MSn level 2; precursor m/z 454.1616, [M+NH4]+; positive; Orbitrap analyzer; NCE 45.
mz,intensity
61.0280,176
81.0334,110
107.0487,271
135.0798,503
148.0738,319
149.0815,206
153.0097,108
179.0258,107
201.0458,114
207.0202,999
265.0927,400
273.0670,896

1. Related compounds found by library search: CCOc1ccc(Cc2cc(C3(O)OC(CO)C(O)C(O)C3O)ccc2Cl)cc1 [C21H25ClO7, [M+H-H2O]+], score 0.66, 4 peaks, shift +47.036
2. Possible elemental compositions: C23H24Cl2F2N2 (-1.6 ppm), C12H23ClF2N6O7 (-1.6 ppm), C22H25ClO7 (-2.5 ppm), C10H23Cl2F5N8O (-3.3 ppm); 134 CHNOPSFCl formulas within 5 ppm
3. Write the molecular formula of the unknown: C22H25ClO7
4. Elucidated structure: c1(Cc2ccc(OCC)cc2)cc(C23OCC(CO)(O2)C(O)C(O)C3O)ccc1Cl
5. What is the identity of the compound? Ertugliflozin
